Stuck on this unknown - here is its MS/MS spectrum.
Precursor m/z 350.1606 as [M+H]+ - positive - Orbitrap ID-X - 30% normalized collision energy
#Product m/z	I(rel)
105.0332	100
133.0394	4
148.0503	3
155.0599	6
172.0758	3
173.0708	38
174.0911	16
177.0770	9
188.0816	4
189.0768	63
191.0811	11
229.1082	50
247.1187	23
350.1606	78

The [M+H]+ assignment implies a neutral mass of 350.1606 - 1.0073 = 349.1533 Da.
The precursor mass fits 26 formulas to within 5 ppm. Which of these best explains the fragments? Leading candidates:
C19H19N5O2 -1.6 ppm, 100%
C10H21FN9O2P -1.9 ppm, 98%
C16H20FN5O3 -4.9 ppm, 100%
Fragment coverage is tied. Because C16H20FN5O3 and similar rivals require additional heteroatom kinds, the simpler C19H19N5O2 is chosen (-1.6 ppm; RDBE 13).
Main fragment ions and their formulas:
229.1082 C12H13N4O+, loss of C7H7NO
189.0768 C9H9N4O+, loss of C10H11NO
174.0911 C11H12NO+, loss of C8H8N4O
173.0708 C10H9N2O+, loss of C9H11N3O
105.0332 C7H5O+, loss of C12H15N5O; benzoyl
Formula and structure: C19H19N5O2; C1(NC(=O)c2ccccc2)CCN(c2ncccc2-c2nc(C)no2)C1
